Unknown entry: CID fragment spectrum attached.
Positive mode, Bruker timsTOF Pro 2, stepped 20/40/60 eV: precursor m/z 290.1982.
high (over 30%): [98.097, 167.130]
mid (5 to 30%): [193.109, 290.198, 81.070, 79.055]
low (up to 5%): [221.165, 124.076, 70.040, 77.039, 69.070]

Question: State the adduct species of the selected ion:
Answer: [M+H]+
Question: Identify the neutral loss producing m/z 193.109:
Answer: C6H11N
Question: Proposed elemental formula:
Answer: C15H23N5O
Question: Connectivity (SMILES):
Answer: O=C(NC1CC=CCC1)N1CCC(Cn2cncn2)CC1
Question: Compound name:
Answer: N-(cyclohex-3-en-1-yl)-4-[(1H-1,2,4-triazol-1-yl)methyl]piperidine-1-carboxamide
